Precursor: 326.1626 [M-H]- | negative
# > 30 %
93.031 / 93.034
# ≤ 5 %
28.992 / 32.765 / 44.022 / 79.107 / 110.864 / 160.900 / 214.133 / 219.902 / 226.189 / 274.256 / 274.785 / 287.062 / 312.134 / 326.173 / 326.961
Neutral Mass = 327.1695
Formula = C17H21N5O2
Fragments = 93.034 C6H5O-
Name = 4,5,7-trimethyl-N-(2-phenoxyethyl)-4H,7H-[1,2,4]triazolo[1,5-a]pyrimidine-6-carboxamide
Smiles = CC1=C(C(=O)NCCOc2ccccc2)C(C)n2ncnc2N1C
Instrument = Bruker timsTOF Pro 2
Collision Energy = 20/40/60 eV combined
Ccs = 201.4
